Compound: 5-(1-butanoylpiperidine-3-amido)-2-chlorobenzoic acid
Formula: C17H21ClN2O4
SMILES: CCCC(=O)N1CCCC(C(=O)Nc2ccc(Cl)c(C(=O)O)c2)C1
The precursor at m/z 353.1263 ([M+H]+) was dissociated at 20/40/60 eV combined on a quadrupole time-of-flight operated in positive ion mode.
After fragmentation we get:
peak 84.0809 I=0.95
peak 112.0761 I=1.00
peak 154.0057 I=0.05
peak 154.1232 I=0.30
peak 170.0011 I=0.03
peak 182.1182 I=0.86
peak 265.0745 I=0.07
peak 283.0846 I=0.21
peak 335.1165 I=0.43
peak 353.1271 I=0.28
Ion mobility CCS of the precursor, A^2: 185.3
